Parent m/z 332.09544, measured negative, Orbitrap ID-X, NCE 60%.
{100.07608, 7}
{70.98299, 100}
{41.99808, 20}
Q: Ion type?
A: [M+Cl]-
Q: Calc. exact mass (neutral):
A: 297.1259
Q: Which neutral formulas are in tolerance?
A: C12H19N5O2S (+0.3 ppm), C7H20ClN9S (+3.2 ppm), C9H20FN5O3S (-3.5 ppm); 13 CHNOPSFCl formulas within 5 ppm
Q: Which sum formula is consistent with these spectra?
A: C12H19N5O2S
Q: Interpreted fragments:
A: 41.99808 CNO-
Q: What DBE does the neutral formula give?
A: 6
Q: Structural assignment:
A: N1(C(=O)C(C)(C)C)CCN(C(=O)Nc2cnns2)CC1
